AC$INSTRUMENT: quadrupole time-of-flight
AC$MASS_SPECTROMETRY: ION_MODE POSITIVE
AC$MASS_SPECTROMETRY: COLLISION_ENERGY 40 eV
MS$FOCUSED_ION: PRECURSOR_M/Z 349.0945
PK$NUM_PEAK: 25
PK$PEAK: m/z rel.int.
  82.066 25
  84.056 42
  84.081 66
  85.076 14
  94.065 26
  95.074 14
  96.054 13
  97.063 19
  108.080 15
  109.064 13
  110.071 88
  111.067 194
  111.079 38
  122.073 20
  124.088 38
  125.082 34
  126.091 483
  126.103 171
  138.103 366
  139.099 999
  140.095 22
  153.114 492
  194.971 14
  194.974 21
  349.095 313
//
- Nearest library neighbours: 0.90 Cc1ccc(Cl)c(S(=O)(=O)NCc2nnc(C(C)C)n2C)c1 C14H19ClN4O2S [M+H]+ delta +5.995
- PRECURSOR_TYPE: [M+H]+
- Write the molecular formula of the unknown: C13H15F3N4O2S
- Composition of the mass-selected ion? C13H16F3N4O2S+
- Product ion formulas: 138.103 C7H12N3+; 126.103 C6H12N3+; 111.067 C4H7N4+
- Structure, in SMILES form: CC(C)c1nnc(CNS(=O)(=O)c2cc(F)c(F)c(F)c2)n1C
